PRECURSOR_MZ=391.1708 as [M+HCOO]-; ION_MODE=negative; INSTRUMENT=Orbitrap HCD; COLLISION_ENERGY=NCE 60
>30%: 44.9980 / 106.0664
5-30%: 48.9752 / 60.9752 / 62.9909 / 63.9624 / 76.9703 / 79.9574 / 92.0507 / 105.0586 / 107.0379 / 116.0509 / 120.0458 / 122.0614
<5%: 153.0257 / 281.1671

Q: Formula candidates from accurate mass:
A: C17H31O3PS (-1.6 ppm), C18H31ClO2S (-2.1 ppm), C19H26N2O2S (+3.2 ppm); 29 CHNOPSFCl formulas within 5 ppm
Q: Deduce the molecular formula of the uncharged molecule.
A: C19H26N2O2S
Q: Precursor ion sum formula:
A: C20H27N2O4S-
Q: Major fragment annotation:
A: 122.0614 C7H8NO-; 120.0458 C7H6NO-; 106.0664 C7H8N-; 60.9752 CHOS-; 48.9752 HOS-
Q: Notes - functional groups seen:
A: urea; benzene ring
Q: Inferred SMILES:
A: C[S+]([O-])Cc1ccccc1NC(=O)NC1CC2CC1C1CCCC21
